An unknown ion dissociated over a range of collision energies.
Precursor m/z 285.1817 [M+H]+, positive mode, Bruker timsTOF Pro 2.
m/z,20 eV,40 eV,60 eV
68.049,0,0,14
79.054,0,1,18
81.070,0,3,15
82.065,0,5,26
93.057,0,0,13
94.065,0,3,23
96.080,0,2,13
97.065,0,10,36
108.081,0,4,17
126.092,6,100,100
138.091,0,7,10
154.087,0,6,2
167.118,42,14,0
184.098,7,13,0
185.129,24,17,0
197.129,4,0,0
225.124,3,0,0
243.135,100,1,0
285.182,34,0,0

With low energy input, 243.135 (C11H19N2O4+) is the prominent product ion; with high energy input, 126.092 (C7H12NO+) is.
Q: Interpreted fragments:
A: 243.135 C11H19N2O4+; 185.129 C9H17N2O2+; 184.098 C9H14NO3+; 167.118 C9H15N2O+; 126.092 C7H12NO+; 108.081 C7H10N+; 97.065 C6H9O+; 96.080 C6H10N+
Q: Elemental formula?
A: C14H24N2O4
Q: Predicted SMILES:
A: CNC(=O)C12CCOCC1CN(C(=O)COC(C)C)C2
